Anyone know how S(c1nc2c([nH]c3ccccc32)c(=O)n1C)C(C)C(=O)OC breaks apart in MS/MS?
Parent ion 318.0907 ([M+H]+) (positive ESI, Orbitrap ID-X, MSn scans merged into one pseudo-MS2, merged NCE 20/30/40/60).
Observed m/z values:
318.091 (100, C15H16N3O3S+), 286.065 (59, C14H12N3O2S+), 185.071 (53), 213.066 (36), 231.046 (35), 103.042 (26), 171.055 (25), 218.014 (25)
